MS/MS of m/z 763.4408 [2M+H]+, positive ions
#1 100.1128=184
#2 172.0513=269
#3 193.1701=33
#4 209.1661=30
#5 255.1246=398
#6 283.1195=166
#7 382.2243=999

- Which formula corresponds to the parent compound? C21H27N5O2
- What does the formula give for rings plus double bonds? 11
- Structure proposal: O=C(c1cccc(-n2cncn2)c1)N1CCC(C(=O)N2CCCCCC2)CC1
- Instrument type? Bruker timsTOF Pro 2
- CE: 60 eV
- CCS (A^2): 277.7
